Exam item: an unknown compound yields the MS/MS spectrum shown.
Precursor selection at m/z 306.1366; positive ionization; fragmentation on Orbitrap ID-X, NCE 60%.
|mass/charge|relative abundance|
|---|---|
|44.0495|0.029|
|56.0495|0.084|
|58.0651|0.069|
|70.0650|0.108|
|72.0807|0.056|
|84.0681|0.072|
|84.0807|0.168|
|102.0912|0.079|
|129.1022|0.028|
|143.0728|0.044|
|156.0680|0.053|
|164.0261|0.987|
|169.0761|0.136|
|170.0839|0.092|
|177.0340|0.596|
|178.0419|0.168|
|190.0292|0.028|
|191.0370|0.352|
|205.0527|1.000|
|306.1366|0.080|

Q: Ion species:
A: [M+H]+
Q: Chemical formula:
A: C16H20ClN3O
Q: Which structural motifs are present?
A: alcohol, tertiary amine, benzene ring, pyridine, piperazine, aryl chloride
Q: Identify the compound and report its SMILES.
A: OCCCN1CCN(c2ccnc3cc(Cl)ccc23)CC1
